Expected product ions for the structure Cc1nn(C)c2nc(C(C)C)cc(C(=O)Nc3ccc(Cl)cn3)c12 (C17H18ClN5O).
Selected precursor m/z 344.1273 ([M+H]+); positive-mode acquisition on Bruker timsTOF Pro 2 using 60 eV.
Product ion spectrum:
tall (above 30% of base peak): m/z 300.1019 [C15H15ClN5+], 174.1035 [C10H12N3+]
medium (5-30%): m/z 272.0700 [C13H11ClN5+], 188.1191 [C11H14N3+], 173.0956, 172.0877 [C10H10N3+], 155.0015 [C6H4ClN2O+], 131.0740, 119.0613, 111.9959 [C5H3ClN+], 105.0458, 92.0505
short (below 5%): m/z 158.0725, 133.0767, 130.0658
CCS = 187.7
